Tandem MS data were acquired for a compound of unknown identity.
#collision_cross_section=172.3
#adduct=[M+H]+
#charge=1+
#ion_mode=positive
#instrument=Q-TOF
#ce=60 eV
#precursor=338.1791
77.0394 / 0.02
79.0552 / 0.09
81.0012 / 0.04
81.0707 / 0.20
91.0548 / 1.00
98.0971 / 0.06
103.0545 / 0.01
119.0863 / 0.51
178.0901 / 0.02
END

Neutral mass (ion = [M+H]+): 338.1791 - 1.0073 = 337.1718 Da.
Mass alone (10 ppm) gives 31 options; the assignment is C18H27NO3S, error +2.0 ppm, RDBE 6.
Fragment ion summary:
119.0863 C9H11+, loss of C9H17NO3S
98.0971 C6H12N+, loss of C12H16O3S
81.0707 C6H9+, loss of C12H19NO3S
81.0012 CH5O2S+, loss of C17H23NO
79.0552 C6H7+, loss of C12H21NO3S
Here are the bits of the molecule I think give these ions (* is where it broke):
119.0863 *C(C)(C)c1ccccc1
98.0971 *NC1CCCCC1*
81.0707 *C1CCCCC1*
81.0012 *S(C)(=O)=O
Identified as CC(C)(CC(=O)NC1CCCCC1S(C)(=O)=O)c1ccccc1 (molecular formula C18H27NO3S).
